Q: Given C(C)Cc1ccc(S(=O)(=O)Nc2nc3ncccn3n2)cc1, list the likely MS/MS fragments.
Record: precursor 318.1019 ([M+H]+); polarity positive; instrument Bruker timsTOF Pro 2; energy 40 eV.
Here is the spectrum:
91.054 / 163, 95.048 / 23, 117.045 / 251, 119.086 / 75, 131.061 / 28, 134.046 / 31, 135.054 / 999, 159.092 / 23, 198.009 / 45, 209.071 / 54, 210.077 / 116, 223.087 / 33, 252.125 / 102, 318.103 / 33
